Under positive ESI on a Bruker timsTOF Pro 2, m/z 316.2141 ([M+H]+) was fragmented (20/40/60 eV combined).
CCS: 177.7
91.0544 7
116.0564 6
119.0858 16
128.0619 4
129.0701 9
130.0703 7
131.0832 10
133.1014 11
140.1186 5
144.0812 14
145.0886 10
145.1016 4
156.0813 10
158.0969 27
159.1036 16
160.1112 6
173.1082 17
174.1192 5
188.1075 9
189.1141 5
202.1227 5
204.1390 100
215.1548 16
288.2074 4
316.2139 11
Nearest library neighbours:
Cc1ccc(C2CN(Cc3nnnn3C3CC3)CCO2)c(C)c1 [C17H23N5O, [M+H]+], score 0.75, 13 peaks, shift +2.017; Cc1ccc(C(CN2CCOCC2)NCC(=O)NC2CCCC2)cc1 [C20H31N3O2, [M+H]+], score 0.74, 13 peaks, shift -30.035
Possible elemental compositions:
C15H30N3O2P (-2.3 ppm), C17H25N5O (+2.9 ppm), C11H27F2N5O3 (-4.4 ppm), C14H29N5OS (-7.8 ppm); 10 CHNOPSFCl formulas within 10 ppm
Determine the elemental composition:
C17H25N5O
Peak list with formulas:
204.1390 C13H18NO+; 159.1036 C11H13N+; 158.0969 C11H12N+; 156.0813 C11H10N+; 145.0886 C10H11N+; 144.0812 C10H10N+; 133.1014 C10H13+; 119.0858 C9H11+
Substructure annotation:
tertiary amine; benzene ring; morpholine
Top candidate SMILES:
CCCn1nnnc1CN1CCOC(c2ccc(C)cc2C)C1
